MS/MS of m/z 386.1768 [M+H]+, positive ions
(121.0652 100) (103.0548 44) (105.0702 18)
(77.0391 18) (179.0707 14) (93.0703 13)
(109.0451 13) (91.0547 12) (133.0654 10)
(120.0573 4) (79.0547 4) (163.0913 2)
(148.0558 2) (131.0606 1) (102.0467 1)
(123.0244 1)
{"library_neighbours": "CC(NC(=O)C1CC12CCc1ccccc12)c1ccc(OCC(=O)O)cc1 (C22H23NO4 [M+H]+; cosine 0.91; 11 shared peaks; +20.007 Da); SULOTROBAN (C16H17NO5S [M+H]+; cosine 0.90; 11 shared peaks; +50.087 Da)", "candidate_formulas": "C22H24FNO4 (+1.5 ppm), C17H28ClN5OS (-2.0 ppm), C16H25FN5O3P (+4.2 ppm), C12H26Cl2FN9 (+6.0 ppm), C15H27N7OS2 (-6.0 ppm); 77 CHNOPSFCl formulas within 10 ppm", "formula": "C22H24FNO4", "precursor_ion": "C22H25FNO4+", "fragments": "179.0707 C10H11O3+; 121.0652 C8H9O+; 105.0702 C8H9+; 93.0703 C7H9+; 77.0391 C6H5+", "smiles": "CC(NC(=O)C1(c2ccc(F)cc2)CCCC1)c1ccc(OCC(=O)O)cc1", "name": "2-[4-(1-{[1-(4-fluorophenyl)cyclopentyl]formamido}ethyl)phenoxy]acetic acid", "instrument": "Bruker timsTOF Pro 2", "collision_energy": "60 eV", "ccs": "194.0"}
